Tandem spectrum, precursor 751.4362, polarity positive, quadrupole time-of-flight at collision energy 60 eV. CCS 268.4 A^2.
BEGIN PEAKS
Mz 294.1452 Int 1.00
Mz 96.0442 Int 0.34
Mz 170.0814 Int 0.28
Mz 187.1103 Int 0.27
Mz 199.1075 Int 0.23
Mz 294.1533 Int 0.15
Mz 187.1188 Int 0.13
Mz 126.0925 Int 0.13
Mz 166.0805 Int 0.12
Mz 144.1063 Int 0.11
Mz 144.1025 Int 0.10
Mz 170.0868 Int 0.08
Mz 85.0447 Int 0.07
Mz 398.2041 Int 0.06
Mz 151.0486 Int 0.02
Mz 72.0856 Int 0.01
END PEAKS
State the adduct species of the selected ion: [2M+H]+. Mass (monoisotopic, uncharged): 375.2158. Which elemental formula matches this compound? C20H29N3O4. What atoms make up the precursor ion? C40H59N6O8+. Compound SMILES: O=C(O)CC1CCCN(C(=O)NCc2ccc(OC3CCCCC3)nc2)C1.
